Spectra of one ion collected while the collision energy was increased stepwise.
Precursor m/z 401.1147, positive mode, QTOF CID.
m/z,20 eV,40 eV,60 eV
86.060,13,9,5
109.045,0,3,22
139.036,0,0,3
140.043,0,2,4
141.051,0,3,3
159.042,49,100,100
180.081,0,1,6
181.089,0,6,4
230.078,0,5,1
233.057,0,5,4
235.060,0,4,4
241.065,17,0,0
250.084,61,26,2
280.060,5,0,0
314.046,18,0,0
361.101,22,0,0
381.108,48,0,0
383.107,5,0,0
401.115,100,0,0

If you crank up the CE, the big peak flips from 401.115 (C18H20F3N2O3S+) to 159.042 (C8H6F3+).
Adduct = [M+H]+
Fragments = 381.108 C18H19F2N2O3S+; 361.101 C18H18FN2O3S+; 314.046 C14H11F3NO2S+; 250.084 C14H11F3N+; 159.042 C8H6F3+; 109.045 C7H6F+; 86.060 C4H8NO+
Formula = C18H19F3N2O3S
Smiles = O=S(=O)(c1cccc(NCc2ccc(C(F)(F)F)cc2)c1)N1CCOCC1
Name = 3-(morpholine-4-sulfonyl)-N-{[4-(trifluoromethyl)phenyl]methyl}aniline
